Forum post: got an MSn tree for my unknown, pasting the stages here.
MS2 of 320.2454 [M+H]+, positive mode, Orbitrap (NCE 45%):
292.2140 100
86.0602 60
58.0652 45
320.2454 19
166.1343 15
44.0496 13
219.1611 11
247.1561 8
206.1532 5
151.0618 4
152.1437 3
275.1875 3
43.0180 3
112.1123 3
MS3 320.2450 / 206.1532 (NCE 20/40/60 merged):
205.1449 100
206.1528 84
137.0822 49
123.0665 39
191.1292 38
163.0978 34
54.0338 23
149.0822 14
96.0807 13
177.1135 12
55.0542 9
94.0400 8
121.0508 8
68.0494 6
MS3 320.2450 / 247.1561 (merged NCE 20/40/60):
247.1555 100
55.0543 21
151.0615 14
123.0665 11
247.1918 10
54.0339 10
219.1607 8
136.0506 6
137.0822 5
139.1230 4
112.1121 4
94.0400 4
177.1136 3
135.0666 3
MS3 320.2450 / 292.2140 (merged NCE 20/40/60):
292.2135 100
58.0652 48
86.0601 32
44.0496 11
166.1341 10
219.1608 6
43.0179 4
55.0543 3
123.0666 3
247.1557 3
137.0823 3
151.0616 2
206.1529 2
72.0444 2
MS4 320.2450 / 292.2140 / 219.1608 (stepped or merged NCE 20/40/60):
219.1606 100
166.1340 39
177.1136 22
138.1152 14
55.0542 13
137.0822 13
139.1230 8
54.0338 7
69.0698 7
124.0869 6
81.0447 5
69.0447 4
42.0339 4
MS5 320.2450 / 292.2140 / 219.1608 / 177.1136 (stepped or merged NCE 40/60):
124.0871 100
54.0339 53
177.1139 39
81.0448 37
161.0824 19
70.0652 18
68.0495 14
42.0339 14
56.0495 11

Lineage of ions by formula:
C17H30N5O+, minus C4H11N gives C13H19N4O+
C17H30N5O+, minus C2H4 gives C15H26N5O+, minus C3H7NO gives C12H19N4+, minus C3H6 gives C9H13N4+
1. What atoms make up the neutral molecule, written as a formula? C17H29N5O
2. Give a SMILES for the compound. CC1CC(C)CN(c2nnc(C3CCC3)n2CC(=O)N(C)C)C1
